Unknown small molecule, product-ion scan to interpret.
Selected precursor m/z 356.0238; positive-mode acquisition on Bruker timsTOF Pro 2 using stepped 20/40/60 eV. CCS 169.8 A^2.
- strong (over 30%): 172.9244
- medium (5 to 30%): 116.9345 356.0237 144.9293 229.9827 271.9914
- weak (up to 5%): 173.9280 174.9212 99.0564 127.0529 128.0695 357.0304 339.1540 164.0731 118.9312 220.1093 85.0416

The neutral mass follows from [M+H]+ as 356.0238 - 1.0073 = 355.0165 Da.
The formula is C13H14BrN3O4 (-0.7 ppm, RDBE 8).
How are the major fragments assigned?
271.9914 C10H11BrNO3+, loss of C3H4N2O
229.9827 C8H9BrNO2+, loss of C5H6N2O2
172.9244 C5H2BrO2+, loss of C8H13N3O2
144.9293 C4H2BrO+, loss of C9H13N3O3
116.9345 C3H2Br+, loss of C10H13N3O4
Spectrum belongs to (2R,6R)-4-(5-bromofuran-3-carbonyl)-2-methyl-6-(5-methyl-1,3,4-oxadiazol-2-yl)morpholine (C13H14BrN3O4); structure given as o1c(C)nnc1C1CN(C(=O)c2coc(Br)c2)CC(C)O1.
